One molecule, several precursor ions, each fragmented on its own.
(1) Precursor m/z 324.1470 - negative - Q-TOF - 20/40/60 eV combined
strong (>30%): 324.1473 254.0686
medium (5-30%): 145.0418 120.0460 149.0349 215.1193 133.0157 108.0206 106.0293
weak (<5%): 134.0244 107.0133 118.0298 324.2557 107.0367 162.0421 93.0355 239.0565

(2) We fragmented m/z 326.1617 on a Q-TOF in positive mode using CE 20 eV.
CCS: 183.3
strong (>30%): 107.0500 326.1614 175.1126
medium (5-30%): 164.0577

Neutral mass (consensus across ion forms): 325.1543 from 324.1470 as [M-H]-; 325.1544 from 326.1617 as [M+H]+
Formula	C17H19N5O2
Fragments	from the [M-H]- precursor, 254.0686 C12H8N5O2-, 133.0157 C5HN4O-, 120.0460 C7H6NO-
Smiles	C1CCCC1Oc1ccc(CNc2nc(=O)c3cn[nH]c3[nH]2)cc1
